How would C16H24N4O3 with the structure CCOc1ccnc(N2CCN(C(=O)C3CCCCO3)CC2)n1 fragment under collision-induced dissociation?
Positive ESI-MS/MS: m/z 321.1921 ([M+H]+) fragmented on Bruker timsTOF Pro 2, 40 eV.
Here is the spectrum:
FAINT, up to 5%:
156.103 [C8H14NO2+]	140.083 [C6H10N3O+]	67.055 [C5H7+]	321.192 [C16H25N4O3+]	112.051	95.025 [C4H3N2O+]	192.114 [C10H14N3O+]
MODERATE, 5 to 30%:
164.083 [C8H10N3O+]	181.110 [C8H13N4O+]
INTENSE, over 30%:
138.067 [C6H8N3O+]	85.065 [C5H9O+]	209.141 [C10H17N4O+]	166.099 [C8H12N3O+]
